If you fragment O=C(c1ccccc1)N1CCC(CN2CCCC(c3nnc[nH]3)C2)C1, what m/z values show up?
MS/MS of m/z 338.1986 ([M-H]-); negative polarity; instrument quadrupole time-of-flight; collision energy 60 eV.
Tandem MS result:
| m/z | rel. int. | ion |
|---|---|---|
| 81.0339 | 10 | C5H5O- |
| 82.0414 | 10 | C3H4N3- |
| 94.0414 | 100 | C4H4N3- |
| 95.0494 | 4 | C6H7O- |
| 106.0282 | 6 | C6H4NO- |
| 107.0497 | 13 | C7H7O- |
| 108.0572 | 14 | C5H6N3- |
| 119.0367 | 3 |  |
| 120.0420 | 2 |  |
| 120.0557 | 13 | C6H6N3- |
| 121.0516 | 6 | C5H5N4- |
| 121.0632 | 17 |  |
| 122.0714 | 8 | C6H8N3- |
| 134.0716 | 4 | C7H8N3- |
| 135.0663 | 4 | C6H7N4- |
| 136.0875 | 30 | C7H10N3- |
| 147.0687 | 3 | C7H7N4- |
| 149.0830 | 21 | C7H9N4- |
| 151.0989 | 27 | C7H11N4- |
| 163.0975 | 5 | C8H11N4- |
Ion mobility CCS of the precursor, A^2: 182.7
